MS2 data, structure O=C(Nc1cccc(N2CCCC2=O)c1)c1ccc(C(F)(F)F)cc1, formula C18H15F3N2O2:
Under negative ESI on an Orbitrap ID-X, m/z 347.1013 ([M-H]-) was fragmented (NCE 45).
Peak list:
<5% at m/z 41.998 [CNO-].
5-30% at m/z 173.071 [C10H9N2O-] / 189.016 / 347.101 [C18H14F3N2O2-].
>30% at m/z 145.026 [C7H4F3-] / 201.066 [C11H9N2O2-].
